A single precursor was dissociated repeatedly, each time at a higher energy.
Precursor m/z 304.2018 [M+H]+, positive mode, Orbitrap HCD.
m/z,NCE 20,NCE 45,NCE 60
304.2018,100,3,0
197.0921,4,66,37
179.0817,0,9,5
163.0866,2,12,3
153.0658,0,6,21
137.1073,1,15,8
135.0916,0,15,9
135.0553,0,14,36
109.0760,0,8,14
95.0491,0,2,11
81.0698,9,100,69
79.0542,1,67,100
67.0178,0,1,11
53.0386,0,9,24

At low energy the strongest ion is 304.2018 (C17H26N3O2+), but at high energy 79.0542 (C6H7+) outgrows it.
Q: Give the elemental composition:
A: C17H25N3O2
Q: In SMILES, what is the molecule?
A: CCn1nc2c(c1C(=O)NCC=CC1CC1)CC(C)OC2C
